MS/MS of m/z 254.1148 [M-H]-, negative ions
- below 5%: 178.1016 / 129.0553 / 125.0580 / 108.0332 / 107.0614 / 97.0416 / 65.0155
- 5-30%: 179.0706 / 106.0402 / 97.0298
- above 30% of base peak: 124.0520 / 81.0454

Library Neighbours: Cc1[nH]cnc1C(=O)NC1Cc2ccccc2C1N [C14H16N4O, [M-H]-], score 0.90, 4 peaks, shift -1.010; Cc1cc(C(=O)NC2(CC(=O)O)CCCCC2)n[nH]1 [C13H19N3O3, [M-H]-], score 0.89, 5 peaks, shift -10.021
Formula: C11H17N3O4
Fragments: 129.0553 C6H9O3-; 124.0520 C5H6N3O-; 106.0402 C5H4N3-; 97.0298 C5H5O2-; 81.0454 C4H5N2-; 65.0155 C3HN2-
Groups: carboxylic acid; amide; methoxy; pyrazole
Smiles: COCC(C)(CC(=O)O)NC(=O)c1cc(C)[nH]n1
Instrument: Bruker timsTOF Pro 2
Collision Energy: 40 eV
Ccs: 160.0
